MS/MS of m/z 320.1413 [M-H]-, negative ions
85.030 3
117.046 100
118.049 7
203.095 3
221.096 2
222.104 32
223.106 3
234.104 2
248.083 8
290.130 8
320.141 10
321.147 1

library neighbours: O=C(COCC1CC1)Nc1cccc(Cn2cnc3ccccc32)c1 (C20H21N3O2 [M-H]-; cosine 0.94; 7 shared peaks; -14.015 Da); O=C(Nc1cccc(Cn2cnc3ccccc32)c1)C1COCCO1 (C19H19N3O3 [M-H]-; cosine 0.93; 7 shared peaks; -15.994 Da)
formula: C19H19N3O2
fragments: 290.130 C18H16N3O-; 222.104 C14H12N3-; 117.046 C7H5N2-
smiles: O=C(Nc1cccc(Cn2cnc3ccccc32)c1)C1CCOC1
instrument: Bruker timsTOF Pro 2
collision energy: 40 eV
ccs: 186.1
